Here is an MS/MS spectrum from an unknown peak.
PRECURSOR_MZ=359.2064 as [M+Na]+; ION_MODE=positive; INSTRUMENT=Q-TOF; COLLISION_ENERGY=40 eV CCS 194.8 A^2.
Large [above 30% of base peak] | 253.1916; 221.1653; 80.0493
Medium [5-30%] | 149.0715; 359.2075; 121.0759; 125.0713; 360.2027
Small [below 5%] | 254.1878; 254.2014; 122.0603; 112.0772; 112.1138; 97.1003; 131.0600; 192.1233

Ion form [M+Na]+; neutral M computed as 359.2064 - 22.9892 = 336.2172.
Formula: C17H28N4O3, +3.1 ppm, RDBE 6 (one of 18 candidates at 10 ppm).
Major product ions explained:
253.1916 C14H25N2O2+, loss of C3H3N2NaO
221.1653 C13H21N2O+, loss of C4H7N2NaO2
149.0715 C8H9N2O+, loss of C9H19N2NaO2
121.0759 C7H9N2+, loss of C10H19N2NaO3
80.0493 C5H6N+, loss of C12H22N3NaO3
Substructures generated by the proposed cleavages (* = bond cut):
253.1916 *C1CC(OC)CN1CC(=O)NCC1CCCCC1
221.1653 *C1CC(*)N(CC(=O)NCC2CCCCC2)C1
These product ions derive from COC1CC(c2nnc(C)o2)N(CC(=O)NCC2CCCCC2)C1, molecular formula C17H28N4O3.
Note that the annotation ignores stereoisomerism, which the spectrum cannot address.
